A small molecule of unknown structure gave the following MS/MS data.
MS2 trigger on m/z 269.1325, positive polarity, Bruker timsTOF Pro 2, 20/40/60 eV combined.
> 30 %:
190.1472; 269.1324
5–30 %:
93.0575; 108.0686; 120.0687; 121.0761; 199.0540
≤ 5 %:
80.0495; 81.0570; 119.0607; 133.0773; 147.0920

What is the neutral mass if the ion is [M+H]+? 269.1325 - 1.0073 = 268.1252 Da.
Formula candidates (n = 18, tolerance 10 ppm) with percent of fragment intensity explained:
C11H14F2N6 +1.6 ppm, 60%
C13H20N2O2S +2.5 ppm, 97%
C8H15F3N6O -2.7 ppm, 48%
C10H19ClF2N4 -5.2 ppm, 13%
For C13H20N2O2S, m/z 190.1472 corresponds to C12H18N2+; C11H14F2N6 offers no such fragment.
The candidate C13H20N2O2S wins on explained fragment intensity; error +2.5 ppm, RDBE 5.
Here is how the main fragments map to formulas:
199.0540 C8H11N2O2S+, loss of C5H10
190.1472 C12H18N2+, loss of CH3O2S
133.0773 C8H9N2+, loss of C5H12O2S
121.0761 C7H9N2+, loss of C6H12O2S
120.0687 C7H8N2+, loss of C6H13O2S
108.0686 C6H8N2+, loss of C7H13O2S
93.0575 C6H7N+, loss of C7H14NO2S
Rough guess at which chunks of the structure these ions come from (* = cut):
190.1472 *Nc1cccc(N2CCCCCC2)c1
93.0575 *Nc1cccc(*)c1
Solution: N-[3-(azepan-1-yl)phenyl]methanesulfonamide (C13H20N2O2S), SMILES CS(=O)(=O)Nc1cccc(N2CCCCCC2)c1.
